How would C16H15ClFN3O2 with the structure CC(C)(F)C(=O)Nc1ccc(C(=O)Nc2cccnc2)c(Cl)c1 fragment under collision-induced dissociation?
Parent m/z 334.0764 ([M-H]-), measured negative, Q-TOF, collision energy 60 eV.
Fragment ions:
above 30% of base peak: 93.046 [C5H5N2-], 158.061 [C10H8NO-], 159.020 [C8H3N2O2-], 182.049, 194.039, 236.047 [C13H6N3O2-] | 5-30%: 108.045, 151.989 [C7H3ClNO-], 192.021, 193.032, 199.051 [C11H7N2O2-], 208.051 [C12H6N3O-], 209.059, 220.052 [C13H6N3O-], 262.062 [C15H8N3O2-], 276.077
CCS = 180.7
